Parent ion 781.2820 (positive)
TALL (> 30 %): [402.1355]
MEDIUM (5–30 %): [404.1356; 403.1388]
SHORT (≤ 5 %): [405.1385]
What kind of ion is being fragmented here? [2M+Na]+. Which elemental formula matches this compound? C19H25NO5S. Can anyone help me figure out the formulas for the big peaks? 402.1355 C19H25NNaO5S+. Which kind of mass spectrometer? Bruker timsTOF Pro 2. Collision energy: 40 eV. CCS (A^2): 274.8.
